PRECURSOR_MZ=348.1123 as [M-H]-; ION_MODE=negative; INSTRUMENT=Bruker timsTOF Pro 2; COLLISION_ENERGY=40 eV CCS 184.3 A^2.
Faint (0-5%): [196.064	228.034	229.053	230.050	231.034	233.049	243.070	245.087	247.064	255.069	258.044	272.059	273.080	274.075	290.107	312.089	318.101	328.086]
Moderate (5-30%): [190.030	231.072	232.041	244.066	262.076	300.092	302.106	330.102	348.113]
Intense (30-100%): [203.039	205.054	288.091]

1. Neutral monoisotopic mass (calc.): 349.1193
2. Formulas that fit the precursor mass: C17H20ClN3O3 (+0.7 ppm), C16H17F2N5S (+6.6 ppm), C17H20ClF4N (-7.1 ppm), C9H21ClFN5O6 (+9.0 ppm); 80 CHNOPSFCl formulas within 10 ppm
3. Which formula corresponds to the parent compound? C17H20ClN3O3
4. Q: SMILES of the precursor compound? CCc1[nH]c(-c2ccc(Cl)cc2)nc1C(=O)N(C)C1COCC1O
